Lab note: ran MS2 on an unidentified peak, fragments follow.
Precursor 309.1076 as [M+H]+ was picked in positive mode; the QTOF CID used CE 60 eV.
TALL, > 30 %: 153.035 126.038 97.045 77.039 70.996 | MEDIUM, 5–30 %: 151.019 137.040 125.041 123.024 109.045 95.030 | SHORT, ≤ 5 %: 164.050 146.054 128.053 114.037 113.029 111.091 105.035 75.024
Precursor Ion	C15H18FN2O2S+
Formula	C15H17FN2O2S
Rdbe	8
Smiles	CCc1nc(CN(C)Cc2ccc(F)cc2C(=O)O)cs1
Name	2-({[(2-ethyl-1,3-thiazol-4-yl)methyl](methyl)amino}methyl)-5-fluorobenzoic acid
